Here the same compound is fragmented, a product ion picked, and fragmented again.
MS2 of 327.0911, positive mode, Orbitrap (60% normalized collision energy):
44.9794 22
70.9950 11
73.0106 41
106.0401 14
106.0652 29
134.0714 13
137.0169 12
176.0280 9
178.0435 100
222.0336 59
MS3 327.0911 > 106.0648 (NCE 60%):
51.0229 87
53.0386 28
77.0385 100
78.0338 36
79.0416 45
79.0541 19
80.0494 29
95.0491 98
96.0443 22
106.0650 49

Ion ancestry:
C16H15N4O2S+ -(C9H7N3O2S)-> C7H8N+
1. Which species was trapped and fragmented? [M+H]+
2. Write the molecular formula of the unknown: C16H14N4O2S
3. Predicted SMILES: Cc1nc(-c2ncccn2)sc1C(=O)OC(C)c1ccncc1
